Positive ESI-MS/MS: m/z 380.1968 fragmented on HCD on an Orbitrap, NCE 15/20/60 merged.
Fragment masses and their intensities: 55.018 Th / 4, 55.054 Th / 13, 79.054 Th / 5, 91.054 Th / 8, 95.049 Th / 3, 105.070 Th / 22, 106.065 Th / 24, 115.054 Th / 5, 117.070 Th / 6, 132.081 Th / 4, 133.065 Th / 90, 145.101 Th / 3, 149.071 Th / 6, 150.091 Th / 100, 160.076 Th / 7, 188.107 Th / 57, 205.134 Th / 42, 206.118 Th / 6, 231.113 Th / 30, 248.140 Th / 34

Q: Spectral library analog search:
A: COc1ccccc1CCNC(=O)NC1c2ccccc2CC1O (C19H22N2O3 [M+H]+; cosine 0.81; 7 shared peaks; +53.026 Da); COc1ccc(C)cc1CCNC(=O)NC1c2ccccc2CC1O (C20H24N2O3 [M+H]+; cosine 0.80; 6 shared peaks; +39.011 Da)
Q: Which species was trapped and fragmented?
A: [M+H]+
Q: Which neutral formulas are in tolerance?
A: C22H25N3O3 (-0.2 ppm), C15H30F4NO3P (-1.1 ppm), C17H28F3N3OS (-2.6 ppm); 28 CHNOPSFCl formulas within 5 ppm
Q: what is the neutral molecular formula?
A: C22H25N3O3
Q: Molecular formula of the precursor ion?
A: C22H26N3O3+
Q: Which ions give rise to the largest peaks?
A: 248.140 C13H18N3O2+; 205.134 C12H17N2O+; 188.107 C12H14NO+; 150.091 C9H12NO+; 133.065 C9H9O+
Q: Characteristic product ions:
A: 91.054 = benzyl/tropylium
Q: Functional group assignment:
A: amide; alcohol; urea; benzene ring
Q: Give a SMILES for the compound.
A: OC1Cc2ccccc2C1NC(=O)NCc1cccc(NC(=O)C2CCC2)c1
